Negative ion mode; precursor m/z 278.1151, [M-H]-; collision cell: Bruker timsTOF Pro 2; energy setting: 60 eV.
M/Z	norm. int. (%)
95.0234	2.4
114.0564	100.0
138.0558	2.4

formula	C13H17N3O4
groups	carboxylic acid; amide; pyrrolidine
smiles	O=C(O)C1CCCN1C(=O)CCc1nc(C2CC2)no1
name	(2S)-1-[3-(3-cyclopropyl-1,2,4-oxadiazol-5-yl)propanoyl]pyrrolidine-2-carboxylic acid
